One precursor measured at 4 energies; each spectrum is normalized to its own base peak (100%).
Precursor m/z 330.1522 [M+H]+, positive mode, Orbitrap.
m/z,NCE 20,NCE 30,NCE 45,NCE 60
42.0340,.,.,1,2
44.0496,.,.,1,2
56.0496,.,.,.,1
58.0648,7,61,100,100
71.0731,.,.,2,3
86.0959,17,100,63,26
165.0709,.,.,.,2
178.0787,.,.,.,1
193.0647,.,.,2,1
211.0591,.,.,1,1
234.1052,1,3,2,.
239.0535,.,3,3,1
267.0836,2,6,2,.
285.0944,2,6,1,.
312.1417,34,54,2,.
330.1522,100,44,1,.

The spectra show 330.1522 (C19H24NO2S+) as the strongest signal at low energy, with 58.0648 (C3H8N+) taking its place at high energy.
Question: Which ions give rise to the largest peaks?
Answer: 312.1417 C19H22NOS+, 86.0959 C5H12N+, 58.0648 C3H8N+
Question: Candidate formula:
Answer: C19H23NO2S
Question: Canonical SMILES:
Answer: CN(C)CCCOc1ccc2c(c1)Sc1ccccc1CC2O
